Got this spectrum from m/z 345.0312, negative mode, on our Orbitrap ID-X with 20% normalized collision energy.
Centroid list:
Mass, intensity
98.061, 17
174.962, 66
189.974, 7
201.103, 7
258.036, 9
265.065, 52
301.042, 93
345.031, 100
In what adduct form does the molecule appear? [M-H]-. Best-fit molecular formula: C13H15ClN2O5S. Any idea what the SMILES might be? NC(=O)C1CCCN(S(=O)(=O)c2ccc(C(=O)O)cc2Cl)C1.
